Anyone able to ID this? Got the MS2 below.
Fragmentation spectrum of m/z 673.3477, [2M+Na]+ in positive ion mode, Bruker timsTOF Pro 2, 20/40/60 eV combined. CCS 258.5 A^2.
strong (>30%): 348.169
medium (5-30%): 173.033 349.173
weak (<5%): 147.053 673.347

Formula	C19H23N3O2
Smiles	CCCC1c2ccccc2CCN1C(=O)c1nc(C)c(C)[nH]c1=O
